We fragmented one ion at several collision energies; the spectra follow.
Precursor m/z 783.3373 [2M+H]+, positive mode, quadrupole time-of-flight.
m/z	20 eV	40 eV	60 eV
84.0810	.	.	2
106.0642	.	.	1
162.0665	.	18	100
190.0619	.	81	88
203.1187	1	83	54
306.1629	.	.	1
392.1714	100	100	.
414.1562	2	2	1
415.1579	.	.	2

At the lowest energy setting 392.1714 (C21H22N5O3+) is the base peak; at the highest, 162.0665 (C8H8N3O+) is.
Identify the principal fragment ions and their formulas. 392.1714 C21H22N5O3+, 203.1187 C12H15N2O+, 190.0619 C9H8N3O2+, 162.0665 C8H8N3O+
Proposed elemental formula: C21H21N5O3
Propose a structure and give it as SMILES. c1(=O)c(CC(=O)N2CCC(Oc3cccc(C#N)c3)CC2)c(C)[nH]c2ccnn12
